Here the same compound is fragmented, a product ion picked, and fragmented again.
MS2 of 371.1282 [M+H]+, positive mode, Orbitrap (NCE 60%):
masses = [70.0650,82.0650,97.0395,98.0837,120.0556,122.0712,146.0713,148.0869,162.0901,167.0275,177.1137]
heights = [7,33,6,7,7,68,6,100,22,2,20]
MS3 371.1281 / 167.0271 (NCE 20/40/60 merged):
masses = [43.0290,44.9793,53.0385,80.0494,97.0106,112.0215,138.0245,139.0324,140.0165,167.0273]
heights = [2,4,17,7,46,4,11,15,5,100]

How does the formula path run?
C17H19N6O2S+, minus C10H12N4O gives C7H7N2OS+
{"formula": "C17H18N6O2S", "smiles": "O=C(CN1CCN(c2cnccn2)CC1)Nc1nc(-c2ccco2)cs1"}
